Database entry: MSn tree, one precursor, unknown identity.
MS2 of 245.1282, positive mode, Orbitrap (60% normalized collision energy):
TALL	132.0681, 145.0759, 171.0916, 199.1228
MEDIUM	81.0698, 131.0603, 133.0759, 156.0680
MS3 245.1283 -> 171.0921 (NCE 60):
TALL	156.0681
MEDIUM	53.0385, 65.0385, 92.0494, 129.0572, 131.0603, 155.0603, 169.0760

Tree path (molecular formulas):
C14H17N2O2+ -(C3H6O2)-> C11H11N2+
adduct: [M+H]+
formula: C14H16N2O2
smiles: O=C(O)C1CCCCC1c1nc2ccccc2[nH]1
